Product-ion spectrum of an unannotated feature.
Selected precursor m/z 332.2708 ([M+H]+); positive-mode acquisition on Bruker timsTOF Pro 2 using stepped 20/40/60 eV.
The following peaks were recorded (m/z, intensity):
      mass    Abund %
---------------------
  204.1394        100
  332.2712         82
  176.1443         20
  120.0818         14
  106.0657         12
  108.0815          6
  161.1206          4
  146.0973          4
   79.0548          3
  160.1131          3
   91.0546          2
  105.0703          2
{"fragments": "204.1394 C13H18NO+, 176.1443 C12H18N+, 120.0818 C8H10N+", "formula": "C20H33N3O", "rdbe": "6", "groups": "amide; tertiary amine; aniline nitrogen; benzene ring; pyrrolidine", "smiles": "Cc1c(NCC(C)(C)C)cccc1C(=O)N1CCC(CN(C)C)C1"}
